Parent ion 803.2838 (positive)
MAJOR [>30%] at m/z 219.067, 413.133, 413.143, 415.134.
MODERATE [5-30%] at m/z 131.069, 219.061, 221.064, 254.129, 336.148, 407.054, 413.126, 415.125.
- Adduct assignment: [2M+Na]+
- Monoisotopic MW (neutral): 390.1459
- Formula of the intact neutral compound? C19H23ClN4O3
- Note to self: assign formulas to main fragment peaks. 254.129 C15H16N3O+
- Structural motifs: amide, alcohol, benzene ring, pyrrolidine, pyrazole, aryl chloride
- Molecular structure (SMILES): C1(O)CC(C(=O)NC(C)c2cnn(-c3ccc(Cl)cc3)c2C)N(C(C)=O)C1
- Compound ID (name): (2S,4R)-1-acetyl-N-{1-[1-(4-chlorophenyl)-5-methyl-1H-pyrazol-4-yl]ethyl}-4-hydroxypyrrolidine-2-carboxamide
- MS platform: Bruker timsTOF Pro 2
- CE: stepped 20/40/60 eV
